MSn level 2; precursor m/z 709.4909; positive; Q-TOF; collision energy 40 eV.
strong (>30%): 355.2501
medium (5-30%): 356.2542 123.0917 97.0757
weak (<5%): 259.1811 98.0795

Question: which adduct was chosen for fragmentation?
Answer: [2M+H]+
Question: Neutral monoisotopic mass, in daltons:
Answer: 354.2420
Question: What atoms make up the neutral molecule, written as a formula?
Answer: C21H30N4O
Question: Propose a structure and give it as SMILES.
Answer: Cc1nn(C)cc1C(C)NC(=O)NCC1CC(C(C)C)c2ccccc21
